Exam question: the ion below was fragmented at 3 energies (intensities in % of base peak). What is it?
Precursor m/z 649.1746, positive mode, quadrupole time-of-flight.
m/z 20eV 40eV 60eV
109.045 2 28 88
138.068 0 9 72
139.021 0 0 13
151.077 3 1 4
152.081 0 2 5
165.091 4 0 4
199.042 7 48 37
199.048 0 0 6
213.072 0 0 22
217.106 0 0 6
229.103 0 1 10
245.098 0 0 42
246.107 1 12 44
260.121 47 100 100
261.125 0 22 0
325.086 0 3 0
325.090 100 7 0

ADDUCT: [2M+H]+
FRAGMENTS: 325.090 C16H18FO4S+, 199.042 C9H11O3S+, 138.068 C8H10O2+
FORMULA: C16H17FO4S
SMILES: COc1cc(C)c(S(=O)(=O)Cc2cccc(F)c2)cc1OC
